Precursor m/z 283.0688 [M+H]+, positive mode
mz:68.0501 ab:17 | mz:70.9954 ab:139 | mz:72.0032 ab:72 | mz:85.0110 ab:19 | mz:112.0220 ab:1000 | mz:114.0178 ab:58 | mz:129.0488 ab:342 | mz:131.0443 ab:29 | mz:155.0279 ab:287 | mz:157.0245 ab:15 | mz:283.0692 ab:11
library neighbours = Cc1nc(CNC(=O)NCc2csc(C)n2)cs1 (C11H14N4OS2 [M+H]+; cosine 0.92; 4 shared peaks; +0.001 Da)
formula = C11H14N4OS2
fragments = 155.0279 C6H7N2OS+, 129.0488 C5H9N2S+, 112.0220 C5H6NS+
smiles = Cc1csc(CNC(=O)NCc2csc(C)n2)n1
instrument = Bruker timsTOF Pro 2
collision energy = stepped 20/40/60 eV
ccs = 161.4
